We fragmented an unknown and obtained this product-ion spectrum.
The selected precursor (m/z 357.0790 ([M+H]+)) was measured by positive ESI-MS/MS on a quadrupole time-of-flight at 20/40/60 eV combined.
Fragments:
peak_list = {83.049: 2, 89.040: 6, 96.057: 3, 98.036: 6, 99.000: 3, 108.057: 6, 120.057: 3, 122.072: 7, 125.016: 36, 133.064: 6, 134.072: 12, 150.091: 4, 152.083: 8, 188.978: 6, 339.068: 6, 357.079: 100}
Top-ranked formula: C14H17ClN4O3S
Give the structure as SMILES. Cc1cccc(Cl)c1S(=O)(=O)NCC1CCC(c2ncn[nH]2)O1
